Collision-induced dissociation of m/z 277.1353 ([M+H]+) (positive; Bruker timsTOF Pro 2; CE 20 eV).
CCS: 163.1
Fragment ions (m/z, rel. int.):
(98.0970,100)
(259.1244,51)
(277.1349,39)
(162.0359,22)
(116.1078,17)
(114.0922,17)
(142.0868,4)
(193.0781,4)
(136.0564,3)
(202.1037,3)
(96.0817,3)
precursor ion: C15H18FN2O2+
fragments: 259.1244 C15H16FN2O+, 162.0359 C9H5FNO+, 98.0970 C6H12N+
formula: C15H17FN2O2
rdbe: 8
smiles: CN(C(=O)c1cc2c(F)cccc2[nH]1)C1CCCC1O
